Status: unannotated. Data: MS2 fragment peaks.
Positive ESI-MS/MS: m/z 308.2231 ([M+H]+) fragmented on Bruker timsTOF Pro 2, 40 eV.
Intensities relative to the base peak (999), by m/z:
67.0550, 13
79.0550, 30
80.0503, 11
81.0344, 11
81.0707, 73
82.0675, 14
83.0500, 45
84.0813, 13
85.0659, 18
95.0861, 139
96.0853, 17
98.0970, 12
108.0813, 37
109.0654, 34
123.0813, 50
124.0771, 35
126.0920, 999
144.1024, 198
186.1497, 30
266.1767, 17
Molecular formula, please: C18H29NO3
Does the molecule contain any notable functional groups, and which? ester; amide; piperidine
Structure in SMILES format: CC(C)OC(=O)CC1CCCN(C(=O)CC2=CCCCC2)C1
